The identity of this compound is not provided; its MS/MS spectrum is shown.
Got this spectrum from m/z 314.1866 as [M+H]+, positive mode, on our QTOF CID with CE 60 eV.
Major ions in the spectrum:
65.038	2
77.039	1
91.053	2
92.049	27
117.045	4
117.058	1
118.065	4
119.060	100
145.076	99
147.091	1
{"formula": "C18H23N3O2", "groups": "carboxylic acid; tertiary amine; pyridine; pyrrolidine; imidazole", "smiles": "Cc1ccc2nc(CN3C(C(=O)O)CC4CCCCC43)cn2c1"}
